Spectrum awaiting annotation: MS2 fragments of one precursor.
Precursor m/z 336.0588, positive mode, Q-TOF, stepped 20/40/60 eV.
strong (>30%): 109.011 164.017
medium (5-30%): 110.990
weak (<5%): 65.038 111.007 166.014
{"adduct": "[M+H]+", "formula": "C13H13N5O2S2", "smiles": "Cc1nnc(SCc2ncc(-c3cccs3)o2)n1CC(N)=O"}
